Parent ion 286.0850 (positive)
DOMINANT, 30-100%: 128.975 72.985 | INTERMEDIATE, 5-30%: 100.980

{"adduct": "[M+H]+", "formula": "C13H16ClNO4", "smiles": "O=C(O)CCC1CCCCN1C(=O)c1ccc(Cl)o1", "instrument": "Bruker timsTOF Pro 2", "collision_energy": "60 eV", "ccs": "159.4"}
